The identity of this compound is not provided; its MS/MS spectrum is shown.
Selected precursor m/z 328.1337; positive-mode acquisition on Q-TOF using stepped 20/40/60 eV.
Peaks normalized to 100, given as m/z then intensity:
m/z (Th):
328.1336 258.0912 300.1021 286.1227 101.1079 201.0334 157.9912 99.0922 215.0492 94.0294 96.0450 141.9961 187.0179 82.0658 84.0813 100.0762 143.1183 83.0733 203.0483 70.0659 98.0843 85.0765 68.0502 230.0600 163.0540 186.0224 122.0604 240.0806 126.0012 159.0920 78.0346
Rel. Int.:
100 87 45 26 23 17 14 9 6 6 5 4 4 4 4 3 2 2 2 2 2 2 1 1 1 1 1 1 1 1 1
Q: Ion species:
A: [M+H]+
Q: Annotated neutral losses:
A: C2H4 (ethylene) to 300.1021; C2H2O (ketene) to 286.1227
Q: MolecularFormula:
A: C14H21N3O4S
Q: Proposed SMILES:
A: CCOc1ccncc1S(=O)(=O)N1CCCN(C(C)=O)CC1
Q: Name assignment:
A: 1-{4-[(4-ethoxypyridin-3-yl)sulfonyl]-1,4-diazepan-1-yl}ethan-1-one
